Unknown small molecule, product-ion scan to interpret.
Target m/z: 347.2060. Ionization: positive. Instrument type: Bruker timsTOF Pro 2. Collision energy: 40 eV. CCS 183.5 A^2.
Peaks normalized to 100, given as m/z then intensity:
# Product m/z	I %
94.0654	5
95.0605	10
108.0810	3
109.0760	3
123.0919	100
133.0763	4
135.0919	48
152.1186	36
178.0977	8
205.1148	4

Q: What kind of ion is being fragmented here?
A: [M+H]+
Q: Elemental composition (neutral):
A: C16H25F3N4O
Q: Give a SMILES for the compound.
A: C(C)(C)(C)CC(NC(=O)N1CCC(c2cnn(C)c2)C1)C(F)(F)F
